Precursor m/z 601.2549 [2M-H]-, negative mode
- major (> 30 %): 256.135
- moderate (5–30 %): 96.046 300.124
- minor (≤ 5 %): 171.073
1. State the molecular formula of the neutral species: C17H19NO4
2. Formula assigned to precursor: C34H37N2O8-
3. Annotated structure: CC(C)(Cc1ccccc1)C(=O)NCc1ccc(C(=O)O)o1
4. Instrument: Bruker timsTOF Pro 2
5. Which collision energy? 40 eV
6. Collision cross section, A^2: 240.8
